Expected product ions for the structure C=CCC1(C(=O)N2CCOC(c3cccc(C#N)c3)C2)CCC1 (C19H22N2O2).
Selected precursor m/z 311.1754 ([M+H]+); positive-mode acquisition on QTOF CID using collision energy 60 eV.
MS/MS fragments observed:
• 65.0393 — 26 (C5H5+)
• 67.0547 — 100 (C5H7+)
• 70.0288 — 12 (C3H4NO+)
• 77.0391 — 42 (C6H5+)
• 79.0545 — 21 (C6H7+)
• 91.0543 — 37 (C7H7+)
• 93.0702 — 25 (C7H9+)
• 95.0859 — 25 (C7H11+)
• 103.0553 — 21 (C8H7+)
• 116.0507 — 54 (C8H6N+)
• 117.0579 — 30 (C8H7N+)
• 118.0658 — 18 (C8H8N+)
• 128.0503 — 23 (C9H6N+)
• 130.0661 — 21 (C9H8N+)
• 140.0501 — 15 (C10H6N+)
• 155.0614 — 12 (C10H7N2+)
